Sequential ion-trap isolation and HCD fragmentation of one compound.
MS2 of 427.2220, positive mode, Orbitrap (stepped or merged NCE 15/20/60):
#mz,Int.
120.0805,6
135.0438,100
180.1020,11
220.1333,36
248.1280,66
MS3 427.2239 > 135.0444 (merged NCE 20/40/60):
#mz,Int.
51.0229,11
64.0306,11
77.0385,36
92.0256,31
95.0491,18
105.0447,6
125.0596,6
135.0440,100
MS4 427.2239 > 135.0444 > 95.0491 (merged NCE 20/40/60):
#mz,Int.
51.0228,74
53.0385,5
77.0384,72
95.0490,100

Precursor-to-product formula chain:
C24H31N2O5+ -(C16H24N2O3)-> C8H7O2+ -(C2O)-> C6H7O+
ADDUCT	[M+H]+
FORMULA	C24H30N2O5
SMILES	COC(=O)C(Cc1ccccc1)NC(=O)C(CC(C)C)NC(=O)c1ccc(OC)cc1
